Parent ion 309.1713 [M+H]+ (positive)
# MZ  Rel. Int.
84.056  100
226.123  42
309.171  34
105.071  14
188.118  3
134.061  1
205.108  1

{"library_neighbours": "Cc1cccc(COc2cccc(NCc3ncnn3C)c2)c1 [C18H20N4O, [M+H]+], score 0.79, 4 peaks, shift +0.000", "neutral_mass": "308.1637", "candidate_formulas": "C18H20N4O (+1.0 ppm), C8H18F2N10O (+2.3 ppm), C14H26ClFN2O2 (-8.6 ppm); 24 CHNOPSFCl formulas within 10 ppm", "formula": "C18H20N4O", "groups": "aniline nitrogen; benzene ring", "smiles": "Cc1ccccc1COc1cccc(NCc2nncn2C)c1", "instrument": "Bruker timsTOF Pro 2", "collision_energy": "20 eV", "ccs": "168.5"}
